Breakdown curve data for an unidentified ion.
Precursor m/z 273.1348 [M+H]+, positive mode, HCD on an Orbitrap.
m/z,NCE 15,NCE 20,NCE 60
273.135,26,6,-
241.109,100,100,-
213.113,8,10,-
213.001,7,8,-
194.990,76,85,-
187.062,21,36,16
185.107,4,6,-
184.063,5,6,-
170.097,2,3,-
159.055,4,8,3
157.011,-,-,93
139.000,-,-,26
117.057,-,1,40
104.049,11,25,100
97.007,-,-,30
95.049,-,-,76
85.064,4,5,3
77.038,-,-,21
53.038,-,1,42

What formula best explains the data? C14H16N4O2
Putative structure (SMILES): COC(C(=O)Nc1cn(-c2ccccc2)nn1)C1CC1
